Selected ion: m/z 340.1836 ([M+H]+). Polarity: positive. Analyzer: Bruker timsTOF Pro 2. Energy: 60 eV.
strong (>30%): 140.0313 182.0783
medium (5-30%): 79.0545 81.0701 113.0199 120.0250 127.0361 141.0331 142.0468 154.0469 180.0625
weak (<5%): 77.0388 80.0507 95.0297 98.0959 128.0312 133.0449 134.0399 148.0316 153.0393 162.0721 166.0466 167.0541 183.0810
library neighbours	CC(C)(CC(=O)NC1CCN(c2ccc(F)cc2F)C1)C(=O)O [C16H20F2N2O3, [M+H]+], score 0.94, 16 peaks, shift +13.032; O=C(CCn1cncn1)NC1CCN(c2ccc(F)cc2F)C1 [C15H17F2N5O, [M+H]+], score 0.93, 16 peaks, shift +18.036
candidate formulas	C18H27FNO2P (-0.1 ppm), C19H27ClFNO (-0.6 ppm), C17H23F2N3O2 (+1.4 ppm); 32 CHNOPSFCl formulas within 10 ppm
formula	C17H23F2N3O2
precursor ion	C17H24F2N3O2+
smiles	O=C(NCC1CCCC1O)NC1CCN(c2ccc(F)cc2F)C1
name	1-[1-(2,4-difluorophenyl)pyrrolidin-3-yl]-3-[(2-hydroxycyclopentyl)methyl]urea
